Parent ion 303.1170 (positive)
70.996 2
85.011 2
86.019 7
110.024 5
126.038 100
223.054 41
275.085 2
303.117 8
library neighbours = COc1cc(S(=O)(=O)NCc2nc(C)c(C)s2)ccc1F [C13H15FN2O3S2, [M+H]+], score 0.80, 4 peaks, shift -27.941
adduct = [M+H]+
formula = C16H18N2O2S
rdbe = 9
smiles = Cc1nc(CN2C(=O)C3C4C=CC(CC4)C3C2=O)sc1C
instrument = Bruker timsTOF Pro 2
collision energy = 40 eV
ccs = 167.7
